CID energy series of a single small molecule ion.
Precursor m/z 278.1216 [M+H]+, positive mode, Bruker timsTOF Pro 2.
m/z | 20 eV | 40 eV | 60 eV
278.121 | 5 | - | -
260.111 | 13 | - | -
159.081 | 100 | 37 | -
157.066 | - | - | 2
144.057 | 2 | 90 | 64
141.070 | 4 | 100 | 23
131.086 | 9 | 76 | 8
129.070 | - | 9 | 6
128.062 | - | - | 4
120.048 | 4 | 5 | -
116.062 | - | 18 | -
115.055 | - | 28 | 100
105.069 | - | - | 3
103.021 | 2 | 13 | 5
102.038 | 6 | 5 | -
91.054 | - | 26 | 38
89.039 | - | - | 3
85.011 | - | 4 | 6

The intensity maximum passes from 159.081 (C11H11O+) at low energy to 115.055 (C9H7+) at high energy.
Annotate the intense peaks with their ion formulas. 260.111 C15H18NOS+, 159.081 C11H11O+, 144.057 C10H8O+, 141.070 C11H9+, 131.086 C10H11+, 116.062 C9H8+, 115.055 C9H7+, 103.021 C4H7OS+
Anyone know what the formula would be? C15H19NO2S
Structure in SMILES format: Cc1ccccc1C1CC1C(=O)NC1CCS(=O)C1
